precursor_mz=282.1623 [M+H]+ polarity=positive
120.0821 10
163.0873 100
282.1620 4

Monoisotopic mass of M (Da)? 281.1540
Formula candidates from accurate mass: C16H24ClNO (+1.4 ppm), C7H20FN9S (+1.4 ppm), C14H20FN3O2 (+3.8 ppm), C9H21ClFN7 (+6.8 ppm), C11H24FN3O2S (-8.2 ppm); 13 CHNOPSFCl formulas within 10 ppm
Neutral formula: C14H20FN3O2
Canonical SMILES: Cc1ccc(CCNC(=O)N2CC(F)CC2CO)nc1
Instrument: Bruker timsTOF Pro 2
Energy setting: 20 eV
